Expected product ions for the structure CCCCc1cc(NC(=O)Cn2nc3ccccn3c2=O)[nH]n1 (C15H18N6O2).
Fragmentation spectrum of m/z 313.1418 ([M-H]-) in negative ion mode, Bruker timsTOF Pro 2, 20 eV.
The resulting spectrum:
164.083  1.00, 313.142  0.47, 220.097  0.44, 270.136  0.15
193.109  0.14, 176.081  0.03, 219.087  0.02
CCS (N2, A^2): 183.6
